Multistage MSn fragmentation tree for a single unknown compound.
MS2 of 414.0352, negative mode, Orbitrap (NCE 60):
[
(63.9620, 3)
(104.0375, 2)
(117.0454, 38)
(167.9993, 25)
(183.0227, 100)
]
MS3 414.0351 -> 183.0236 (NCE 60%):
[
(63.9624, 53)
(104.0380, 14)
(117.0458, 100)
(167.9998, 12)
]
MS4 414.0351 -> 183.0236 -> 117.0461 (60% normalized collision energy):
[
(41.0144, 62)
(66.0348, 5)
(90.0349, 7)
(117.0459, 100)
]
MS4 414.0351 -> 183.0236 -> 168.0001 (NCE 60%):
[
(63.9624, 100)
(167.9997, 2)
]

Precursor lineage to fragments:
C16H17ClN3O4S2- -(C9H10ClNO2S)-> C7H7N2O2S- -(H2O2S)-> C7H5N2-
C16H17ClN3O4S2- -(C9H10ClNO2S)-> C7H7N2O2S- -(CH3)-> C6H4N2O2S-
{"adduct": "[M-H]-", "formula": "C16H18ClN3O4S2", "smiles": "CN1c2ccccc2N(CCNS(=O)(=O)Cc2ccc(Cl)cc2)S1(=O)=O"}
